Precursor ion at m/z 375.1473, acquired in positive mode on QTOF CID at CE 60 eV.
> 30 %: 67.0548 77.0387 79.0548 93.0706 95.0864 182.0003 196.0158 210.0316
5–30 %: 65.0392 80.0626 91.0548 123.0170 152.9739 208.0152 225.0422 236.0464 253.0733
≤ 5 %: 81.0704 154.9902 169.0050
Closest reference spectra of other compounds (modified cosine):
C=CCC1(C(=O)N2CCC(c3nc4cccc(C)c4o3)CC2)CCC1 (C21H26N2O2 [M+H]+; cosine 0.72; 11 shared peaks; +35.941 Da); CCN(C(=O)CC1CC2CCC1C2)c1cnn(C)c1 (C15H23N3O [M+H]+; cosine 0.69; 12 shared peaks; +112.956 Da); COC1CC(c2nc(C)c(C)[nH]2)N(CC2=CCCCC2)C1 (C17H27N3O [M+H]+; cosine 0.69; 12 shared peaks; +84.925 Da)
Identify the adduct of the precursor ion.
[M+H]+
What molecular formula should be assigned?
C16H21F3N4OS
functional_groups:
amide; trifluoromethyl
Give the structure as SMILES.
C=CCC(CC=C)C(=O)N1CCCN(c2nnc(C(F)(F)F)s2)CC1
